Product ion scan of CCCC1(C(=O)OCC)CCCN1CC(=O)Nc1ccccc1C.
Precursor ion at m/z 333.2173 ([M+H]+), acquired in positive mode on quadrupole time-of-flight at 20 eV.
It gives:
{333.2175, 30}(C19H29N2O3+) {259.1809, 93}(C16H23N2O+) {198.1494, 100}(C11H20NO2+) {170.1542, 18}(C10H20NO+) {156.1022, 3}(C8H14NO2+)
Ion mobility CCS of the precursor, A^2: 180.5
